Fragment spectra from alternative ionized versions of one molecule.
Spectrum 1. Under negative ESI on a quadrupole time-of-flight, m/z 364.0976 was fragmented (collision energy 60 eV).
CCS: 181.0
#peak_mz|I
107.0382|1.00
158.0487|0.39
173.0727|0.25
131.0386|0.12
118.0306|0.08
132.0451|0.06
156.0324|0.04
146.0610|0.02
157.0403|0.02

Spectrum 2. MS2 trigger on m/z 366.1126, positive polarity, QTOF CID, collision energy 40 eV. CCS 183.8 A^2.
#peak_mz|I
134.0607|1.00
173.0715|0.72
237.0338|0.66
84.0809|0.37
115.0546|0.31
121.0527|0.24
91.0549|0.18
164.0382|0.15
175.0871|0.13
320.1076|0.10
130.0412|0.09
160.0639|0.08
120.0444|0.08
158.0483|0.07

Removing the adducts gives 365.1049 from 364.0976 as [M-H]-; 365.1053 from 366.1126 as [M+H]+.
- Neutral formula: C16H19N3O5S
- What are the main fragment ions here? from the [M-H]- precursor, 173.0727 C10H9N2O-
- Which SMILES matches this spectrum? COc1ccccc1-n1cc(S(=O)(=O)N2CCCCC2C(=O)O)cn1
